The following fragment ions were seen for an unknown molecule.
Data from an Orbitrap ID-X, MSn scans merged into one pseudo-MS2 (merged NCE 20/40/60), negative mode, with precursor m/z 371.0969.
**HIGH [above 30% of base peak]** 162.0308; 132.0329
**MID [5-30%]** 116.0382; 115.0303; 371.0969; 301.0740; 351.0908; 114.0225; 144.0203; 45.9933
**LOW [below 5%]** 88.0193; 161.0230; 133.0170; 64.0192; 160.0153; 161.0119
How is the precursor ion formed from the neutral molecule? [M-H]-
Neutral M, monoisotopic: 372.1045
Molecular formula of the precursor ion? C15H14F3N4O4-
Write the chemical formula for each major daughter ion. 162.0308 C7H4N3O2-; 132.0329 C7H4N2O-; 116.0382 C7H4N2-
Can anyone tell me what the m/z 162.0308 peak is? C7H4N3O2-
Anyone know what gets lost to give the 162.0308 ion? C8H10F3NO2
State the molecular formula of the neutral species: C15H15F3N4O4
What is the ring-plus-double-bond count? 9
Which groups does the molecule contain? amide, alcohol, nitro, benzene ring, piperidine, pyrazole, trifluoromethyl
Translate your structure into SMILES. c1cc([N+](=O)[O-])cc2c(C(=O)N3CCC(C(F)(F)F)C(CO)C3)n[nH]c12
What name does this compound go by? [1-(5-nitro-1H-indazole-3-carbonyl)-4-(trifluoromethyl)piperidin-3-yl]methanol
